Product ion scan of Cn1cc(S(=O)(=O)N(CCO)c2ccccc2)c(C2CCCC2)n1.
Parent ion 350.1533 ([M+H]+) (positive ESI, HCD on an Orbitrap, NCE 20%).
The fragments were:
106.0647:24[C7H8N+] 120.0804:79[C8H10N+] 136.0753:3[C8H10NO+] 137.0831:100[C8H11NO+] 151.1226:3[C9H15N2+] 213.0691:3[C9H13N2O2S+] 350.1531:27[C17H24N3O3S+]
